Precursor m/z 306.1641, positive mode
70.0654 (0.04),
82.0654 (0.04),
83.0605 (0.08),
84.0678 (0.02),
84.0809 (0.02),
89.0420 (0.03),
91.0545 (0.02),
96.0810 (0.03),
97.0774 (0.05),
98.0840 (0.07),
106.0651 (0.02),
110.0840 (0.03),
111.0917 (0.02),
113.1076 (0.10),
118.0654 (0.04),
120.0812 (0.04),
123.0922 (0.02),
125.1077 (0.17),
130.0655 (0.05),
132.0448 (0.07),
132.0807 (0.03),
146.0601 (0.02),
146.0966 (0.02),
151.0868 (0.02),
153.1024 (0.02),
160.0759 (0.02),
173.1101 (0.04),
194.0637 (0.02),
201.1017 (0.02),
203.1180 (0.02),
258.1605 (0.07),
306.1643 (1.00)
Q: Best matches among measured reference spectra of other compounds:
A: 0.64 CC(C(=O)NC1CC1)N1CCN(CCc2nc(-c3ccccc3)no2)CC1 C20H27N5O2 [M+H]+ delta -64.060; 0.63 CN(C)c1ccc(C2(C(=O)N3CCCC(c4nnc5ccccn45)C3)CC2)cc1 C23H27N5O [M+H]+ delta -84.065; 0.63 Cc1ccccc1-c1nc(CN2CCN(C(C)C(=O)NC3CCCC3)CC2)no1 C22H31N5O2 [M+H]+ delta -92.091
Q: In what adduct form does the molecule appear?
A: [M+H]+
Q: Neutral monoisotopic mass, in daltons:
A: 305.1562
Q: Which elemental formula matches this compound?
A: C16H23N3OS
Q: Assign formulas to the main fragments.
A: 125.1077 C7H13N2+, 113.1076 C6H13N2+, 83.0605 C4H7N2+
Q: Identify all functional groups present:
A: amide, tertiary amine, thioether, benzene ring, piperazine
Q: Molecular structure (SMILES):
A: CSCc1ccccc1NC(=O)C1CN2CCN1CC2C
Q: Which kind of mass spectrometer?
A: Bruker timsTOF Pro 2
Q: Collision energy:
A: 20/40/60 eV combined
Q: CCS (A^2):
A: 177.6
